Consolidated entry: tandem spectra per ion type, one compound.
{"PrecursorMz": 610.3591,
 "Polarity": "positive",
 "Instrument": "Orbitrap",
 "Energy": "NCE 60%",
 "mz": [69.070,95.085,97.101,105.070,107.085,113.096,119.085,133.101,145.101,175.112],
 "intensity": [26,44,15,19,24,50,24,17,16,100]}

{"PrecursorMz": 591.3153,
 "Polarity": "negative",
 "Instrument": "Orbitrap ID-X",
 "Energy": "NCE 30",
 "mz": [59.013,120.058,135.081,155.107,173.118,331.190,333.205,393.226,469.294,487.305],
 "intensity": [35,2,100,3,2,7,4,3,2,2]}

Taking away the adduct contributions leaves 592.3253 from 610.3591 as [M+NH4]+, 592.3226 from 591.3153 as [M-H]-.
1. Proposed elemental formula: C32H48O10
2. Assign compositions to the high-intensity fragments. from the [M-H]- precursor, 333.205 C20H29O4-; 331.190 C20H27O4-; 155.107 C9H15O2-; 135.081 C9H11O-; 59.013 C2H3O2-
3. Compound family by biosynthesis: Terpenoids; Triterpenoids
4. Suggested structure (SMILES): CC(=O)OC(C)(C)CCC(=O)C(C)(O)C1C(O)CC2(C)C3CC=C(C(C)(C)C(=O)O)C(CC(=O)O)C3(C)C(=O)CC12C
